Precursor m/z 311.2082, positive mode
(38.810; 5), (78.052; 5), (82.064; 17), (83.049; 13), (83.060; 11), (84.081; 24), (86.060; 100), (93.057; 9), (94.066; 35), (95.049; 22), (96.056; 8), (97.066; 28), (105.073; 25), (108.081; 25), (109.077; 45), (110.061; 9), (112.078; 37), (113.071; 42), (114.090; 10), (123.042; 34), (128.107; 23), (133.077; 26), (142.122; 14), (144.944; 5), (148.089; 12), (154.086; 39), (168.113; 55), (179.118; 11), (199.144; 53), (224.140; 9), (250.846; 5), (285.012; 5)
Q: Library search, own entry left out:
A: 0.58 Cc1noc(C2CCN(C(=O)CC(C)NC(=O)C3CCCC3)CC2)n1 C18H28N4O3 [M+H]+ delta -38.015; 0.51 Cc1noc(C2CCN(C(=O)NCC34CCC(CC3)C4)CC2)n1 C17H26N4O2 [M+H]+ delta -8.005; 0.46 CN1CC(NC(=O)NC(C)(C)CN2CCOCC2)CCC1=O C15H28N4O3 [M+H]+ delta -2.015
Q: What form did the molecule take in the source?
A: [M+H]+
Q: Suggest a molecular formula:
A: C15H26N4O3
Q: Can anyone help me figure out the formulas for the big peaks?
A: 199.144 C10H19N2O2+; 168.113 C8H14N3O+; 154.086 C8H12NO2+; 113.071 C5H9N2O+; 112.078 C6H10NO+; 109.077 C6H9N2+; 94.066 C6H8N+; 86.060 C4H8NO+
Q: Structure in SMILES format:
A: CC(C)c1noc(C(NC(=O)CN(C)C)C2CCOCC2)n1
Q: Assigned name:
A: 2-(dimethylamino)-N-[(oxan-4-yl)[3-(propan-2-yl)-1,2,4-oxadiazol-5-yl]methyl]acetamide
Q: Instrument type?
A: Bruker timsTOF Pro 2
Q: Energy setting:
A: 40 eV
Q: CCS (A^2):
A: 183.6
